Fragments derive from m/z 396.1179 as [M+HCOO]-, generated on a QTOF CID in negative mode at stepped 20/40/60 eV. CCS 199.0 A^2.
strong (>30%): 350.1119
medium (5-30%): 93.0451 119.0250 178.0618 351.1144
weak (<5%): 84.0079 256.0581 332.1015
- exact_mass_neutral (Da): 351.1195
- m/z 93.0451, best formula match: C5H5N2-
- What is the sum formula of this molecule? C17H16F3N3O2
- Substructures: amide; alcohol; benzene ring; pyrrolidine; pyrimidine; trifluoromethyl
- Structure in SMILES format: O=C(Cc1cncnc1)N1CC(O)CC1c1cccc(C(F)(F)F)c1
- Name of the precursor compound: 1-{4-hydroxy-2-[3-(trifluoromethyl)phenyl]pyrrolidin-1-yl}-2-(pyrimidin-5-yl)ethan-1-one
